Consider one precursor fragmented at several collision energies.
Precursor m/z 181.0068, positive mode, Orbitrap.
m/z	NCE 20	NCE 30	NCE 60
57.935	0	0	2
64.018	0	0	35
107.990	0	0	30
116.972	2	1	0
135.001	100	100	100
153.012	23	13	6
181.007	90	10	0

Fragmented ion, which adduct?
[M+H]+
Give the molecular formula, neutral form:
C7H4N2O2S
SMILES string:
O=C(O)c1ncnc2sccc12
